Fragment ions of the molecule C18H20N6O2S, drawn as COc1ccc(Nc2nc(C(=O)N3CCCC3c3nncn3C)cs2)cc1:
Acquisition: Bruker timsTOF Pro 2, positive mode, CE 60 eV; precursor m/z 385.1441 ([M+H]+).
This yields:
120.0457  22; 134.0606  33; 150.0013  37; 164.0169  44; 165.0248  100; 174.0240  12; 190.0202  27; 205.0446  42
Ion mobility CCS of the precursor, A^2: 262.2
